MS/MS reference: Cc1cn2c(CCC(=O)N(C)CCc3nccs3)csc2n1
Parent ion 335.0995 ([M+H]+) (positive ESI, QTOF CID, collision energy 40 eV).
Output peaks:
n | ProductMz | Intensity %
----- | ----- | -----
1 | 80.0504 | 3
2 | 100.0219 | 32
3 | 112.0223 | 100
4 | 114.0191 | 5
5 | 124.0761 | 3
6 | 133.0758 | 4
7 | 134.0605 | 3
8 | 143.0623 | 2
9 | 151.0333 | 49
10 | 165.0487 | 39
11 | 166.0567 | 15
12 | 193.0431 | 77
13 | 195.0417 | 3
14 | 224.0863 | 24
15 | 335.1001 | 11
